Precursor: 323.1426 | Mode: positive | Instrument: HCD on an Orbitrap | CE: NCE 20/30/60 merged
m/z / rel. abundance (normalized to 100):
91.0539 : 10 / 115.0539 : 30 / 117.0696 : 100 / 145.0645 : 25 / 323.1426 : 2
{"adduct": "[M+H]+", "neutral_mass": "322.1351", "precursor_ion": "C16H23N2O3S+", "fragments": "145.0645 C10H9O+, 117.0696 C9H9+, 115.0539 C9H7+, 91.0539 C7H7+", "formula": "C16H22N2O3S", "rdbe": "7", "groups": "amide, sulfonamide, benzene ring, piperazine", "smiles": "CCS(=O)(=O)N1CCN(C(=O)C2(c3ccccc3)CC2)CC1"}
